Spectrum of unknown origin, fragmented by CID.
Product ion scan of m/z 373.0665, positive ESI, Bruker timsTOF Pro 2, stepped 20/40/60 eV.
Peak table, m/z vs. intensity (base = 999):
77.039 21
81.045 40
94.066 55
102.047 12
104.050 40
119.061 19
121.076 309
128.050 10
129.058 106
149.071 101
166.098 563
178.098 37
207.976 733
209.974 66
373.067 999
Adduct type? [M+H]+. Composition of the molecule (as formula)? C17H17BrN4O. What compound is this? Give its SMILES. O=C(NCc1cc2cc(Br)ccc2[nH]1)C1CCn2cncc2C1.
